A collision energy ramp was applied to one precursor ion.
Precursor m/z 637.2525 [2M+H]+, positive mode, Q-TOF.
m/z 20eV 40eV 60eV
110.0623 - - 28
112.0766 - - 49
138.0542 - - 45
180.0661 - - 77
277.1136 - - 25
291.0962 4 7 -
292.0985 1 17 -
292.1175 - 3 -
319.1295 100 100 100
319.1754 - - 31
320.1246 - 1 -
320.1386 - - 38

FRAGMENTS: 319.1295 C16H19N2O5+, 180.0661 C9H10NO3+, 138.0542 C7H8NO2+, 112.0766 C6H10NO+
FORMULA: C16H18N2O5
SMILES: Cc1cc(OCC(=O)O)ccc1NC(=O)Cc1c(C)noc1C
